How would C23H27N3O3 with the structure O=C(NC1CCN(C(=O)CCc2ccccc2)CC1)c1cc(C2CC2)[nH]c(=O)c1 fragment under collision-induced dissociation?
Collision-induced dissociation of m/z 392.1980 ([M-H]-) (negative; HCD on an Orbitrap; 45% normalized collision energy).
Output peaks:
# > 30 %
134.061 [C8H8NO-]; 260.140 [C14H18N3O2-]
# 5–30 %
41.998 [CNO-]; 106.066 [C7H8N-]
# ≤ 5 %
66.034 [C4H4N-]; 125.072 [C6H9N2O-]; 132.045 [C8H6NO-]
